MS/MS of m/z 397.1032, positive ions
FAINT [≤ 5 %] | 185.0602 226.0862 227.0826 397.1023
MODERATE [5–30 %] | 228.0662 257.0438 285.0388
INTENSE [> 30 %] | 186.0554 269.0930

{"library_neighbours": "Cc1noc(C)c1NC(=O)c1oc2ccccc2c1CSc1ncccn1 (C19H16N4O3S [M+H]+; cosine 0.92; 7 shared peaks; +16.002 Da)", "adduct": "[M+H]+", "neutral_mass": "396.0944", "formula": "C21H17FN2O3S", "fragments": "285.0388 C16H10FO2S+; 269.0930 C15H13N2O3+; 257.0438 C15H10FOS+", "smiles": "c1cccc(F)c1SCc1c(C(=O)Nc2c(C)noc2C)oc2ccccc12", "instrument": "Bruker timsTOF Pro 2", "collision_energy": "20 eV", "ccs": "190.9"}
